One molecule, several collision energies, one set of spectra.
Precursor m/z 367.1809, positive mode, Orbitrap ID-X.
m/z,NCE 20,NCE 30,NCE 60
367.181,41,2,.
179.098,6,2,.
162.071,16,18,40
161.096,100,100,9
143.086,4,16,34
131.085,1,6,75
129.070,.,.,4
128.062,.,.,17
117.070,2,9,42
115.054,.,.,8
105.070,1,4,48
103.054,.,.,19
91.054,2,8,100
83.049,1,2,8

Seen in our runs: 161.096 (C11H13O+) tops the low-energy scan, 91.054 (C7H7+) tops the high-energy scan.
Adduct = [M+H]+
Fragments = 162.071 C10H9FN+, 161.096 C11H13O+, 143.086 C11H11+, 131.085 C10H11+, 128.062 C10H8+, 117.070 C9H9+, 105.070 C8H9+, 103.054 C8H7+
Formula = C22H23FN2O2
Smiles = O=C(NCCc1c[nH]c2ccc(F)cc12)C1(c2ccccc2)CCOCC1
Name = N-[2-(5-fluoro-1H-indol-3-yl)ethyl]-4-phenyltetrahydro-2H-pyran-4-carboxamide
